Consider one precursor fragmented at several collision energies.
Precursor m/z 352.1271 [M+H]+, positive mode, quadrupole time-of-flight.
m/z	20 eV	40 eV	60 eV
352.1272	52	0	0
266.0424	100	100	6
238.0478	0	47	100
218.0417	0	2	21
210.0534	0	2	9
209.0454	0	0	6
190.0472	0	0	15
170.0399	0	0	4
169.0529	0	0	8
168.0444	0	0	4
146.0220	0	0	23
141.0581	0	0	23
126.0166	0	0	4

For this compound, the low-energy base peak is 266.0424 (C13H7F3NO2+) and the high-energy base peak is 238.0478 (C12H7F3NO+).
Determine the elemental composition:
C17H16F3N3O2
Q: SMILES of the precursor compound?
NC1CCN(C(=O)c2ccc(Oc3ccc(C(F)(F)F)cn3)cc2)C1
